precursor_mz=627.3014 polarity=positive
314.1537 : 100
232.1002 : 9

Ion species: [2M+H]+. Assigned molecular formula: C14H23N3O3S. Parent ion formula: C28H47N6O6S2+. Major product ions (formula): 232.1002 C10H18NO3S+. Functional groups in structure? amide; sulfone; piperidine; imidazole. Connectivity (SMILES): C1(n2ccnc2C)CCCN(C(=O)CS(=O)(=O)C(C)C)C1. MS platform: Bruker timsTOF Pro 2. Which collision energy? 40 eV. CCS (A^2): 252.9.
